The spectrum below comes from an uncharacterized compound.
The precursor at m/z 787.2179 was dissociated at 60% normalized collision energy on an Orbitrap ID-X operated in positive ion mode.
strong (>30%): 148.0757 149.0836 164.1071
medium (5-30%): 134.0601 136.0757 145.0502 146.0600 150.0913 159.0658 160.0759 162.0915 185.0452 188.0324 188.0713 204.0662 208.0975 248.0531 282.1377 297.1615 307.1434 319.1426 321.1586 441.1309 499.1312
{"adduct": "[M+Na]+", "fragments": "208.0975 C11H14NO3+, 204.0662 C11H10NO3+, 188.0713 C11H10NO2+, 145.0502 C6H9O4+", "formula": "C34H40N2O18", "rdbe": "16", "groups": "ester, aniline nitrogen, benzene ring", "smiles": "CC(=O)OCOC(=O)CN(CC(=O)OCOC(C)=O)c1ccccc1OCCOc1ccccc1N(CC(=O)OCOC(C)=O)CC(=O)OCOC(C)=O", "name": "Bapta-am"}
